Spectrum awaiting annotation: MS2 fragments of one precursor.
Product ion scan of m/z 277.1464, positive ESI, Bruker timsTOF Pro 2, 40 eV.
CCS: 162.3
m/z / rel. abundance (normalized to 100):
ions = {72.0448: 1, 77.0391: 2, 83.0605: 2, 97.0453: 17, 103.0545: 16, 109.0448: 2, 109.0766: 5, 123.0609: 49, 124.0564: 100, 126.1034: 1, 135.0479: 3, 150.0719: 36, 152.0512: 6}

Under [M+H]+, neutral M equals 277.1464 - 1.0073 = 276.1391 Da.
Of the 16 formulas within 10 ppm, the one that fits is C14H17FN4O (+1.8 ppm, RDBE 8).
Formulas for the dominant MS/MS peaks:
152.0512 C8H7FNO+, loss of C6H11N3
150.0719 C9H9FN+, loss of C5H9N3O
135.0479 C8H6FN+, loss of C6H12N3O
124.0564 C7H7FN+, loss of C7H11N3O
123.0609 C8H8F+, loss of C6H10N4O
97.0453 C6H6F+, loss of C8H12N4O
Rough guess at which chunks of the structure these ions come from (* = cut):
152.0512 *C(C(N)=O)c1ccc(F)cc1
150.0719 *CCNC(*)c1ccc(F)cc1
135.0479 *CNC(*)c1ccc(F)cc1
124.0564 *NC(*)c1ccc(F)cc1
Note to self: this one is Cc1cnn(CCNC(C(N)=O)c2ccc(F)cc2)c1, C14H17FN4O.
